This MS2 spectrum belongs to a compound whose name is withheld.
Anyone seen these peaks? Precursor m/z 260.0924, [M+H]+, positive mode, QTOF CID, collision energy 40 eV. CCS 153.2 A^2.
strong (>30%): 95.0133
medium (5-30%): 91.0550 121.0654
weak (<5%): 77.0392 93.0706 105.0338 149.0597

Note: [M+H]+ assumed; M = 260.0924 - 1.0073 = 259.0851 Da.
Candidates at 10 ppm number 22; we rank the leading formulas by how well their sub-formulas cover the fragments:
C7H13N7O2S -0.1 ppm, 100%
C11H14FNO5 -1.8 ppm, 100%
C14H13NO4 +2.6 ppm, 100%
C9H14ClN5O2 +5.9 ppm, 100%
C8H14N5O3P +6.6 ppm, 100%
Fragment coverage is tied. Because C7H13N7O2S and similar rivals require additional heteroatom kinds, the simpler C14H13NO4 is chosen (+2.6 ppm; RDBE 9).
So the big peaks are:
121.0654 C8H9O+, loss of C6H5NO3
95.0133 C5H3O2+, loss of C9H11NO2
91.0550 C7H7+, loss of C7H7NO4; benzyl/tropylium
Putative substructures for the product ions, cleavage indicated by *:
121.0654 *C(=O)C(*)c1ccccc1
95.0133 *C(=O)c1ccoc1
91.0550 *C(*)c1ccccc1
Candidate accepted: COC(=O)C(NC(=O)c1ccoc1)c1ccccc1, C14H13NO4.
